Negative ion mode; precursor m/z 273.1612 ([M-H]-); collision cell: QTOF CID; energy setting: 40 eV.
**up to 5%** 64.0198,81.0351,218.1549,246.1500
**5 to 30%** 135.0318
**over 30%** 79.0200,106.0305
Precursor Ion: C16H21N2O2-
Formula: C16H22N2O2
Smiles: CCC1CCC(CNC(=O)c2cc(C#N)oc2C)CC1
